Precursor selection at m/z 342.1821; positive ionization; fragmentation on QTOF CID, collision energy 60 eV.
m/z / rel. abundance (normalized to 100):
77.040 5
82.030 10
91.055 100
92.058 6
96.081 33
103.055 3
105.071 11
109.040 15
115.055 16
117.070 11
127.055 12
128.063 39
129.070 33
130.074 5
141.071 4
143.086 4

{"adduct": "[M+H]+", "candidate_formulas": "C16H30ClF2NS (-2.1 ppm), C19H23N3O3 (+2.6 ppm), C17H20FN7 (-4.7 ppm), C13H24N7O2P (+5.6 ppm), C14H32ClN3S2 (+6.5 ppm); 41 CHNOPSFCl formulas within 10 ppm", "formula": "C19H23N3O3", "fragments": "129.070 C10H9+, 128.063 C10H8+, 127.055 C10H7+, 115.055 C9H7+, 109.040 C5H5N2O+, 105.071 C8H9+, 96.081 C6H10N+, 91.055 C7H7+", "diagnostic_ions": "91.055 = benzyl/tropylium, 77.040 = phenyl", "smiles": "COc1cc(C(=O)N2CCCC(CO)(Cc3ccccc3)C2)ncn1"}
